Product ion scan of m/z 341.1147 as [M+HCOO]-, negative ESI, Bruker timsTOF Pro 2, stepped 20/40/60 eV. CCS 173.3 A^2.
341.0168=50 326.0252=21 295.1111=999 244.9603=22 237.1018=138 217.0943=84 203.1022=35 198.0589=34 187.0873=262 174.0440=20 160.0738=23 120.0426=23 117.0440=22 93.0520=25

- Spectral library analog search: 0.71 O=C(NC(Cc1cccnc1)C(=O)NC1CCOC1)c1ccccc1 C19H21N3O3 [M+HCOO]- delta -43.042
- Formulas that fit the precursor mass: C14H17FN2O4 (-2.5 ppm), C12H16F4N2O2 (+5.8 ppm), C11H18F2N2O5 (-6.4 ppm), C10H21FN4OS2 (+8.2 ppm); 35 CHNOPSFCl formulas within 10 ppm
- Formula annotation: C14H17FN2O4
- Assign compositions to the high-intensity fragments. 295.1111 C14H16FN2O4-, 187.0873 C11H11N2O-
- Structure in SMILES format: NC(=O)COc1ccc(C(=O)N2CC(F)CC2CO)cc1
